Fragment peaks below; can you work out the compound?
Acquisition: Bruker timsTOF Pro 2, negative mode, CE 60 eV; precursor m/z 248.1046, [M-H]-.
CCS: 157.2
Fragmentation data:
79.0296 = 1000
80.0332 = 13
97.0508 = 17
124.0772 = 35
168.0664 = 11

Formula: C12H15N3O3. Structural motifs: carboxylic acid; amide. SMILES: C1CC(C(=O)O)CCC1NC(=O)c1ccnnc1.
